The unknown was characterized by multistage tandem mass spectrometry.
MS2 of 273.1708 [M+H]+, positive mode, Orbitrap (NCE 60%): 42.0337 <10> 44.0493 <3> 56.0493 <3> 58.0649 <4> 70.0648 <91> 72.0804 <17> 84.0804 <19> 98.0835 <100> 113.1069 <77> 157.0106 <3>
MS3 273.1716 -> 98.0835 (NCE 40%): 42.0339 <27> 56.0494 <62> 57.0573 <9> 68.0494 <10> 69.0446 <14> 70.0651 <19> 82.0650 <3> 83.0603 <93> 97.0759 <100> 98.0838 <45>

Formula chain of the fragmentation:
C15H21N4O+ -(C10H11N2O)-> C5H10N2+
What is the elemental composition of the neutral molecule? C15H20N4O. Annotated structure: CC1CN(Cc2nc(Cc3ccccc3)no2)CCN1.
